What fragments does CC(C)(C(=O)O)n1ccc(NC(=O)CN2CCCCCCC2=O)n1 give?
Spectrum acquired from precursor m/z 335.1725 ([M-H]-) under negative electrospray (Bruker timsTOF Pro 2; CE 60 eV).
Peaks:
mz = [66.0349,73.0405,81.0334,82.0410,91.0302,95.0479,108.0202,108.0267,139.0621,155.1187,165.1036,183.1139];
intensity = [4.0,31.5,16.2,100.0,2.8,4.2,62.4,12.3,5.5,9.9,25.1,14.0];
